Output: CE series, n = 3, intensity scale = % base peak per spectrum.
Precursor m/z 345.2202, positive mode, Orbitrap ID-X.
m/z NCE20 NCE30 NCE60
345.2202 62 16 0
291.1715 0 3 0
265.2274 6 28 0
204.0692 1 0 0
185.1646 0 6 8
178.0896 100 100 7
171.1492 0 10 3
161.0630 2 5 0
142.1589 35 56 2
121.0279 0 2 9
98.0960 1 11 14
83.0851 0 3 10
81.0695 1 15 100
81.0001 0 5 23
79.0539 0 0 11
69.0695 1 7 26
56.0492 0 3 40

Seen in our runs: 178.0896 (C7H16NO2S+) tops the low-energy scan, 81.0695 (C6H9+) tops the high-energy scan.
How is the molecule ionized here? [M+H]+. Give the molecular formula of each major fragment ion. 265.2274 C16H29N2O+, 178.0896 C7H16NO2S+, 142.1589 C9H20N+, 98.0960 C6H12N+, 81.0695 C6H9+, 81.0001 CH5O2S+, 79.0539 C6H7+, 69.0695 C5H9+. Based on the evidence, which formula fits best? C17H32N2O3S. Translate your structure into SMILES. CC1CCCCC1CCNC(=O)NC1CCCC(S(C)(=O)=O)C1.
